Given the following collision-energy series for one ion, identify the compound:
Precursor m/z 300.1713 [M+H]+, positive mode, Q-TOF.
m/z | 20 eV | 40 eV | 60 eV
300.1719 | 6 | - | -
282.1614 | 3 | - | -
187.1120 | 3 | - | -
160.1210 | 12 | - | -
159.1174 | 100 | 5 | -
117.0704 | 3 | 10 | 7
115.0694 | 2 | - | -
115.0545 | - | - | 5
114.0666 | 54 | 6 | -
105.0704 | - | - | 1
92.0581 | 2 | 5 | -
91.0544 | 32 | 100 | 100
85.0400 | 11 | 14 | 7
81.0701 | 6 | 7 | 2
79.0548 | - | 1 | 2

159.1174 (C12H15+) dominates at low energy and 91.0544 (C7H7+) at high energy.
Based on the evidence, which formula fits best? C17H21N3O2
Write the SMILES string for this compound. Cc1nnc(CNC(=O)C2CCC(c3ccccc3)CC2)o1
